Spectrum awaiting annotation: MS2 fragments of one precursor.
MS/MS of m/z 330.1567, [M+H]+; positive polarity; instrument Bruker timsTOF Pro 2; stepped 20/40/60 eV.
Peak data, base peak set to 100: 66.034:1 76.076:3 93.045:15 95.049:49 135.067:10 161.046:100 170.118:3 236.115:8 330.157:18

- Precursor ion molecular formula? C16H20N5O3+
- What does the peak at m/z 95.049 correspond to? C6H7O+
- Molecular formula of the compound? C16H19N5O3
- DBE: 10
- functional_groups: methoxy, urea, pyridine, furan
- Putative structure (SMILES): C(=O)(Nc1nnc2ccccn12)N(CCOC)Cc1ccc(C)o1
